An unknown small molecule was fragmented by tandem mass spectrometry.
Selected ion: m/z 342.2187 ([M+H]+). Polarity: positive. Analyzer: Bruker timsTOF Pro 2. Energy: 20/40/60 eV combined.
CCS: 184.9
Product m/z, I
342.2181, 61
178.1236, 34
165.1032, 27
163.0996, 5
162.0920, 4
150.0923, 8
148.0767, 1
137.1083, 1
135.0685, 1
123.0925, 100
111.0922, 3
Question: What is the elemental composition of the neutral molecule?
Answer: C20H27N3O2
Question: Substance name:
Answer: 1-(8-methoxy-5-methyl-1,2,3,4-tetrahydroquinolin-1-yl)-3-(1,3,5-trimethyl-1H-pyrazol-4-yl)propan-1-one
Question: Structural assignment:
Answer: COc1ccc(C)c2c1N(C(=O)CCc1c(C)nn(C)c1C)CCC2
